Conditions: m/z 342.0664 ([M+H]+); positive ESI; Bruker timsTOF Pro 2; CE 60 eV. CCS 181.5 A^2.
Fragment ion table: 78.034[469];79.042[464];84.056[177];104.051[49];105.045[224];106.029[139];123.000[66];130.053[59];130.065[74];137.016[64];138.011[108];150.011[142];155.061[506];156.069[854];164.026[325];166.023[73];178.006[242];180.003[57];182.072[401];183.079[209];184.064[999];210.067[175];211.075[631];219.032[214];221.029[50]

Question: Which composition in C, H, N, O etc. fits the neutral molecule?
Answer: C15H11N5O3S
Question: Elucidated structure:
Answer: c12ccc(NS(=O)(=O)c3c[nH]cn3)cc1oc(-c1ccccn1)n2
Question: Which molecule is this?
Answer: N-[2-(pyridin-2-yl)-1,3-benzoxazol-6-yl]-1H-imidazole-4-sulfonamide
